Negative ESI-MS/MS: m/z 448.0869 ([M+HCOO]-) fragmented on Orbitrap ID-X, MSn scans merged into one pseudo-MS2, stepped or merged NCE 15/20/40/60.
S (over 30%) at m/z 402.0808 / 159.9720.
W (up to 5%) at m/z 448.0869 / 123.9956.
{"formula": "C17H23Cl2N3O2S", "fragments": "402.0808 C17H22Cl2N3O2S-; 159.9720 C6H4Cl2N-", "groups": "tertiary amine, urea, thioether, benzene ring, morpholine, aryl chloride", "smiles": "O=C(NCC1(N2CCOCC2)CCSCC1)Nc1ccc(Cl)c(Cl)c1"}
